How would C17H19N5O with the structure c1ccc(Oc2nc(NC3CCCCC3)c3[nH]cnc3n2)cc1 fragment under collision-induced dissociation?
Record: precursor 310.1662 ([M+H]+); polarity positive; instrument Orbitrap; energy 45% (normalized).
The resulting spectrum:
55.0541 <11> | 83.0853 <4> | 94.0649 <8> | 134.0461 <15> | 185.0824 <43> | 211.0620 <30> | 228.0886 <100> | 310.1674 <8>
